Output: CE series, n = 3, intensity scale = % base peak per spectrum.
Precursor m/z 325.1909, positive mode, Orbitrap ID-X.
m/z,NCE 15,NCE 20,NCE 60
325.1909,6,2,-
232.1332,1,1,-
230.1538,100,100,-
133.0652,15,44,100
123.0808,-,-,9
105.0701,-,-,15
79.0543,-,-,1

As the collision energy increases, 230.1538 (C15H20NO+) gives way to 133.0652 (C9H9O+) as the dominant ion.
{"adduct": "[M+H]+", "fragments": "230.1538 C15H20NO+; 133.0652 C9H9O+; 105.0701 C8H9+", "formula": "C20H24N2O2", "smiles": "Cc1ccc(C)c(C(=O)N2CCCC(COc3ccncc3)C2)c1"}
